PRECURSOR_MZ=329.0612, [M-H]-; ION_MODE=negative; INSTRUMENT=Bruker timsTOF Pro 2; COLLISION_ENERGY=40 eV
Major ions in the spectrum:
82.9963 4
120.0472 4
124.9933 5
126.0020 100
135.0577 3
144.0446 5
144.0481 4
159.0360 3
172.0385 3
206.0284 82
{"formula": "C16H14N2O4S", "groups": "amide, furan, thiophene", "smiles": "O=C(NCc1ccco1)c1ccc(C(=O)NCc2ccco2)s1"}
